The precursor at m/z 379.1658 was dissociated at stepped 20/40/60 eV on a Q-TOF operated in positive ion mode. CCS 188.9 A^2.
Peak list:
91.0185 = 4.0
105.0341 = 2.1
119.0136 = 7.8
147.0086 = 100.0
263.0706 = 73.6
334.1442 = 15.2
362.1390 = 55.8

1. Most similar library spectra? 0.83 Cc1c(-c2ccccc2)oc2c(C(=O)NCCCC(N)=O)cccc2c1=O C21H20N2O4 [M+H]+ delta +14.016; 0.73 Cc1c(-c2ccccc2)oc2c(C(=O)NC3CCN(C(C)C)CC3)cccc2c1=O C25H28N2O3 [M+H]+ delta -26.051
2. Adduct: [M+H]+
3. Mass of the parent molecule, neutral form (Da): 378.1580
4. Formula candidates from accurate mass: C22H22N2O4 (+1.5 ppm), C18H29F2O2PS (-2.3 ppm), C20H27FN2S2 (-3.8 ppm), C18H18N8O2 (+8.6 ppm), C12H25F3N4O4S (+9.7 ppm); 103 CHNOPSFCl formulas within 10 ppm
5. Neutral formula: C22H22N2O4
6. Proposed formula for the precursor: C22H23N2O4+
7. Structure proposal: Cc1c(-c2ccccc2)oc2c(C(=O)NCC(C)(C)C(N)=O)cccc2c1=O
